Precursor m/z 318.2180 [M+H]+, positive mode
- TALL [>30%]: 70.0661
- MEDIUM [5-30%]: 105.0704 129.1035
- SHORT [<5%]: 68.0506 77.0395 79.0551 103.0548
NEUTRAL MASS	317.2103
FORMULA	C18H27N3O2
GROUPS	amide; urea; benzene ring; pyrrolidine
SMILES	CCC(Cc1ccc(C)cc1)NC(=O)N1CCCC1C(=O)NC
INSTRUMENT	Bruker timsTOF Pro 2
COLLISION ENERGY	60 eV
CCS	177.7
